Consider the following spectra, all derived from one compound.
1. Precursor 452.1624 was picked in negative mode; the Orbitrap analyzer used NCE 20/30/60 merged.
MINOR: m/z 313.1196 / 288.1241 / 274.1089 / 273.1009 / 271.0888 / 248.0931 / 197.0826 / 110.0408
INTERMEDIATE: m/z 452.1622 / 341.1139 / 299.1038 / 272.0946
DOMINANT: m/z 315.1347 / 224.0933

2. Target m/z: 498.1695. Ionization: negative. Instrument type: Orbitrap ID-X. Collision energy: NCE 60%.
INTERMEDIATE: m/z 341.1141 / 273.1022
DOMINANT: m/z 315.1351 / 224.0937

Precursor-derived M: 453.1697 from 452.1624 as [M-H]-; 453.1713 from 498.1695 as [M+HCOO]-.
Q: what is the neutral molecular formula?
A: C25H20FN7O
Q: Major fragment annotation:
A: from the [M+HCOO]- precursor, 341.1141 C19H13N6O-, 315.1351 C18H15N6-, 224.0937 C12H10N5-
Q: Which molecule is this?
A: SP-96
Q: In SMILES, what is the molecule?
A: Cn1cc(-c2ccc3c(Nc4cccc(NC(=O)Nc5cccc(F)c5)c4)ncnc3c2)cn1
